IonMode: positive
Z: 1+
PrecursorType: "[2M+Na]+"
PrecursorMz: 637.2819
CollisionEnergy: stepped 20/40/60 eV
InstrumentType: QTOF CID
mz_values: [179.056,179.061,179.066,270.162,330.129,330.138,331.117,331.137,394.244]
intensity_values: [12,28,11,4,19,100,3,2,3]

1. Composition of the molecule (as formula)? C14H21N5OS
2. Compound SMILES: CCCn1nccc1NC(=O)NCC(C)c1ncc(C)s1
